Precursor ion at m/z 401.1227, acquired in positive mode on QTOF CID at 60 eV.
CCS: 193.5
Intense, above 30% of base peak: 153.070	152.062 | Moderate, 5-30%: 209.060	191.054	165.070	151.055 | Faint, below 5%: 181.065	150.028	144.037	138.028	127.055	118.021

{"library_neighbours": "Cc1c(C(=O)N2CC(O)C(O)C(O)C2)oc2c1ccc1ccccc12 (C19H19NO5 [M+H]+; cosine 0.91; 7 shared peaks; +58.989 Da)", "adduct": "[M+H]+", "formula": "C20H15F3N4O2", "rdbe": "14", "smiles": "Cc1c(C(=O)N2CCn3c(nnc3C(F)(F)F)C2)oc2c1ccc1ccccc12"}
